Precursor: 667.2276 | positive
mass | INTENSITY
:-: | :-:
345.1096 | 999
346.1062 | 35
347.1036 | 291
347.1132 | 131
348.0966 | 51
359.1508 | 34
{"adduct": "[2M+Na]+", "formula": "C15H19ClN4O2", "instrument": "Bruker timsTOF Pro 2", "collision_energy": "40 eV", "ccs": "244.0"}
